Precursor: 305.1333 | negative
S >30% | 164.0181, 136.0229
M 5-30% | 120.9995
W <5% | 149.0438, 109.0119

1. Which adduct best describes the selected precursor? [M-H]-
2. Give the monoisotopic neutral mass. 306.1402
3. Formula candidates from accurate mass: C16H22N2O2S (+1.2 ppm), C15H24ClFO3 (+2.5 ppm), C7H21F2N6O3P (+8.1 ppm); 33 CHNOPSFCl formulas within 10 ppm
4. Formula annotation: C16H22N2O2S
5. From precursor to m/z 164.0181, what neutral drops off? C8H15NO
6. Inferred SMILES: Cc1cc(SC(C)(C)C)ccc1NC(=O)C1CCC(=O)N1
7. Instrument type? Bruker timsTOF Pro 2
8. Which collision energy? 60 eV
9. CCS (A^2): 181.2
